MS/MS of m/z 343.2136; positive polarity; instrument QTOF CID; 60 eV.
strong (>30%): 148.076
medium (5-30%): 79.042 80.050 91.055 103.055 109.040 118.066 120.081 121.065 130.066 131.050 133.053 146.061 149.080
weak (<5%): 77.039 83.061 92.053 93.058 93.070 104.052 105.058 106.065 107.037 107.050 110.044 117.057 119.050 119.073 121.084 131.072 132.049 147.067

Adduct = [M+H]+
Formula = C19H26N4O2
Name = 5-methyl-1-(pentan-3-yl)-N-[(2R,3S)-2-(pyridin-4-yl)oxolan-3-yl]-1H-pyrazole-4-carboxamide
Smiles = n1(C(CC)CC)ncc(C(=O)NC2CCOC2c2ccncc2)c1C
